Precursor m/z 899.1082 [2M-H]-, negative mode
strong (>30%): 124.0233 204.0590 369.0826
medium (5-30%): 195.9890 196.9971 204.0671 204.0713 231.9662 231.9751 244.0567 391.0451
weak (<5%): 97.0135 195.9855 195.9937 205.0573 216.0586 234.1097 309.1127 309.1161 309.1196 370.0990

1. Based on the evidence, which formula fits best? C19H19ClN4O3S2
2. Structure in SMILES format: Cc1ccc(-c2nnc(SCC(=O)N(C)Cc3ccc(Cl)s3)n2CC(=O)O)cc1
3. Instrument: Bruker timsTOF Pro 2
4. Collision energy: 60 eV
5. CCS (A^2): 283.1
